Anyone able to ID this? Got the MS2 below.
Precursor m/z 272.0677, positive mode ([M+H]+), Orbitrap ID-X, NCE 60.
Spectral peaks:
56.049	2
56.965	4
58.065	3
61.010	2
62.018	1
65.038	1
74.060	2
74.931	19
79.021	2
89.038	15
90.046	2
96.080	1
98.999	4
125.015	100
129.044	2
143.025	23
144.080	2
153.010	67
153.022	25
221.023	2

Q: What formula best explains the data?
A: C12H14ClNO4
Q: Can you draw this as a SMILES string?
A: c1(C(=O)NCC(C)(O)C(=O)O)ccc(C)c(Cl)c1
